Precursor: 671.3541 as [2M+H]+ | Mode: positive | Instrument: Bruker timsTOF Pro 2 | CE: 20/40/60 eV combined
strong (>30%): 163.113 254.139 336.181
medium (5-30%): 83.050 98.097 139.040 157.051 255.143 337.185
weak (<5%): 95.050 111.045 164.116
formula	C18H25NO5
rdbe	7
name	(1R,2S,3R)-5-[4-methyl-2-(5-methylfuran-2-yl)piperidine-1-carbonyl]cyclohex-4-ene-1,2,3-triol
smiles	Cc1ccc(C2CC(C)CCN2C(=O)C2=CC(O)C(O)C(O)C2)o1
